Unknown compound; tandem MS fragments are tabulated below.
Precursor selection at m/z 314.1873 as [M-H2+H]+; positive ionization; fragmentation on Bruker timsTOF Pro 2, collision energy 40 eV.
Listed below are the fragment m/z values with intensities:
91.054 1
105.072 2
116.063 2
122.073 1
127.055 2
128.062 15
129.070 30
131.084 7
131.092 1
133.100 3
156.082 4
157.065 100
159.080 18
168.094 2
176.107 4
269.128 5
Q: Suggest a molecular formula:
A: C18H25N3O2
Q: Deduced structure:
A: C1CCc2c(C(=O)NC3CCN(C(=O)NCC)C3)ccc(C)c21
Q: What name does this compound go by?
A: N-ethyl-3-(7-methyl-2,3-dihydro-1H-indene-4-amido)pyrrolidine-1-carboxamide
